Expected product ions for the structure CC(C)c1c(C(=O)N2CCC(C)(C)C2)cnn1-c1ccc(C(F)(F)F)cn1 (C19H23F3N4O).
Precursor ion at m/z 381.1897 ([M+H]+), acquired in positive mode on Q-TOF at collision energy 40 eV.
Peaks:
small peaks (<5%): [83.086 [C6H11+] 84.082 [C5H10N+] 264.076 [C13H9F3N3+] 267.063]
mid-size peaks (5-30%): [126.092 [C7H12NO+] 215.080 240.039 [C10H5F3N3O+] 254.092 [C12H11F3N3+] 339.144 [C16H18F3N4O+] 381.191 [C19H24F3N4O+]]
big peaks (>30%): [282.086 [C13H11F3N3O+]]
Ion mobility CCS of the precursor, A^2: 191.6
